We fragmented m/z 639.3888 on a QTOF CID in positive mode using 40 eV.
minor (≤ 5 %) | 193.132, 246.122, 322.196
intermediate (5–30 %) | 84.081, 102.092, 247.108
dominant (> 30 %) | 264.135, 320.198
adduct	[2M+H]+
formula	C17H25N3O3
fragments	320.198 C17H26N3O3+; 264.135 C13H18N3O3+; 102.092 C5H12NO+
smiles	CC(C)(C)NC(=O)c1cccc(NC(=O)N2CCCC(O)C2)c1
